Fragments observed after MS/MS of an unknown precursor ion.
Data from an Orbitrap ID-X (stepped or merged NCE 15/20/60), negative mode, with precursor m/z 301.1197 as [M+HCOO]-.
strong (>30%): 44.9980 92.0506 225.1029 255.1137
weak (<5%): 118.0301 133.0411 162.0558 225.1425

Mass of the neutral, [M+HCOO]- basis: 301.1197 - 44.9982 = 256.1215 Da
Tolerance 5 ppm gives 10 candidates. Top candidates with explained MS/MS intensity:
C7H18ClFN6O +0.1 ppm, 81%
C15H16N2O2 +1.2 ppm, 100%
C7H20N4O4S +3.8 ppm, 81%
C10H17ClN6 +4.6 ppm, 100%
Tied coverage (C15H16N2O2 / C10H17ClN6). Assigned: C15H16N2O2 | +1.2 ppm | RDBE 9
Interpretation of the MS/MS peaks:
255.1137 C15H15N2O2-, loss of formic acid from the adduct (CH2O2)
225.1029 C14H13N2O-, loss of C2H4O3
92.0506 C6H6N-, loss of C10H11NO4
So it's O=C(Cc1cccnc1)NC(CO)c1ccccc1, which fits C15H16N2O2.
